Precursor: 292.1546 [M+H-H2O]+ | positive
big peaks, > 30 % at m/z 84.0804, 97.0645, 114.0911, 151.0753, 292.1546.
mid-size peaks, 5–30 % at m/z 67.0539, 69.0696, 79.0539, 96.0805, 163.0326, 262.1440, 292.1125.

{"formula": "C16H23NO5", "smiles": "COc1ccc(CC(=O)NCC2(O)CCOCC2)cc1OC", "instrument": "Orbitrap ID-X", "collision_energy": "merged NCE 20/30/60"}
